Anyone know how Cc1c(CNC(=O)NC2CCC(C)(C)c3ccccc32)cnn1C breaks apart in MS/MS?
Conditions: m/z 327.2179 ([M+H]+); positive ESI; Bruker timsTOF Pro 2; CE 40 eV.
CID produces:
• 97.076 [31] C5H9N2+
• 109.076 [100] C6H9N2+
• 117.070 [44] C9H9+
• 131.086 [3] C10H11+
• 152.082 [35] C7H10N3O+
• 159.117 [20] C12H15+
Ion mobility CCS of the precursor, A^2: 189.1
